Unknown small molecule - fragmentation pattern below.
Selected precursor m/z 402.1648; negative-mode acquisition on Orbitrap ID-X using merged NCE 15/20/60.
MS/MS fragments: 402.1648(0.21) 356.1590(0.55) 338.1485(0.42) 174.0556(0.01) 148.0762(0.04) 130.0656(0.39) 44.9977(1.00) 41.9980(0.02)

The [M+HCOO]- assignment implies a neutral mass of 402.1648 - 44.9982 = 357.1666 Da.
Elemental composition C17H22F3N3O2 (+0.5 ppm, RDBE 7), picked from 29 formulas within 5 ppm.
Assign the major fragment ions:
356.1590 C17H21F3N3O2-, loss of formic acid from the adduct (CH2O2)
338.1485 C17H19F3N3O-, loss of CH4O3
148.0762 C9H10NO-, loss of C9H13F3N2O3
130.0656 C9H8N-, loss of C9H15F3N2O4
The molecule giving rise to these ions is O=C(NCC1CCN(CC(F)(F)F)C1)NC1c2ccccc2CC1O (C17H22F3N3O2).
